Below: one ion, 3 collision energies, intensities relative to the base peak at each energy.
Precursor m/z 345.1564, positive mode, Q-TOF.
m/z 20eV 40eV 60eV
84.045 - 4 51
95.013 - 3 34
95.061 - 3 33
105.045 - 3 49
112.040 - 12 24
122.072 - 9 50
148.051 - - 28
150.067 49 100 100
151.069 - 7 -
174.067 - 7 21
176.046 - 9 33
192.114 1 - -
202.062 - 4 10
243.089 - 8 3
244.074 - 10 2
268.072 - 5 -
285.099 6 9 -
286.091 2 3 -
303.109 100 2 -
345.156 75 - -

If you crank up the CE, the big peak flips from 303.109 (C14H15N4O4+) to 150.067 (C7H8N3O+).
Precursor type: [M+H]+. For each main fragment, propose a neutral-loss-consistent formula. 303.109 C14H15N4O4+, 244.074 C12H10N3O3+, 176.046 C8H6N3O2+, 174.067 C9H8N3O+, 150.067 C7H8N3O+, 148.051 C7H6N3O+, 122.072 C6H8N3+, 112.040 C5H6NO2+. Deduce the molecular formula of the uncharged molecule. C17H20N4O4. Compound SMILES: CC(C)n1nc(-c2ccco2)cc1NC(=O)CC1CC(=O)NC(=O)C1.
